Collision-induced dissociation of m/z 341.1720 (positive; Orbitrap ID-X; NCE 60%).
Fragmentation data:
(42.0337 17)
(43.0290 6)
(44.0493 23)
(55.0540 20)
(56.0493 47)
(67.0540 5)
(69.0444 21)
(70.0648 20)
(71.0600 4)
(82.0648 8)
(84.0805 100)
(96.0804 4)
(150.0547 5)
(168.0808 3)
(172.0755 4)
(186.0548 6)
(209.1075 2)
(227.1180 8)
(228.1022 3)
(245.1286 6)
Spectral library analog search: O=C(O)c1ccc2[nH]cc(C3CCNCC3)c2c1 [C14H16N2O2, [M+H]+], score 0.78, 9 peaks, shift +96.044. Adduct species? [M+H]+. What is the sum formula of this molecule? C17H20N6O2. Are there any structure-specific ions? 84.0805 = tetrahydropyridinium (piperidine type). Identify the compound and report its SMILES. Cn1nnc(CN2CCC(c3c[nH]c4ccc(C(=O)O)cc34)CC2)n1.
